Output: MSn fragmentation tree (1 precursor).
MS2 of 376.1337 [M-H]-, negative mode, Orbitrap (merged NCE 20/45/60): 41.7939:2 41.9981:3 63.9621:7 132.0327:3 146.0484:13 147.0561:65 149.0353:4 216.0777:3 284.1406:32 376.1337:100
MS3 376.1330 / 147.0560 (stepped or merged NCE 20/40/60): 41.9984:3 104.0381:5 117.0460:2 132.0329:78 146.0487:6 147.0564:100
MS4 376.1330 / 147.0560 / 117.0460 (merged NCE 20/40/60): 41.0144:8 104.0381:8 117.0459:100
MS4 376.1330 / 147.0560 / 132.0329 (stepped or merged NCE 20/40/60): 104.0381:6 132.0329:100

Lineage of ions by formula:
C18H22N3O4S-, minus C10H15NO3S gives C8H7N2O-, minus CH2O gives C7H5N2-
C18H22N3O4S-, minus C10H15NO3S gives C8H7N2O-, minus CH3 gives C7H4N2O-
{"formula": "C18H23N3O4S", "smiles": "Cn1c(=O)[nH]c2ccc(C(=O)N3CCS(=O)(=O)C4(CCCCC4)C3)cc21"}
